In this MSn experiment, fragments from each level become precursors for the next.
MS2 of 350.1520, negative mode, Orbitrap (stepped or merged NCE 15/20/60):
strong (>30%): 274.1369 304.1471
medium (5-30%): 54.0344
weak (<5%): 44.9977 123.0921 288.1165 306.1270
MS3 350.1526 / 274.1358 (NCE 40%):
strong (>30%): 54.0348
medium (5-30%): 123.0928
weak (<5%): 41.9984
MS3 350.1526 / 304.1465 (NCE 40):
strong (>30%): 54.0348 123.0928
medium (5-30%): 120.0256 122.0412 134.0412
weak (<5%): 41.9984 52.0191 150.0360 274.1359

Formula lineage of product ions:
C17H21FN3O4-, minus C2H4O3 gives C15H17FN3O-
C17H21FN3O4-, minus CH2O2 gives C16H19FN3O2-
Q: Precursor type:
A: [M+HCOO]-
Q: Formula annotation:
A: C16H20FN3O2
Q: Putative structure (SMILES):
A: CC(C)c1cc(C(=O)NC(CO)c2ccc(F)cc2)n(C)n1
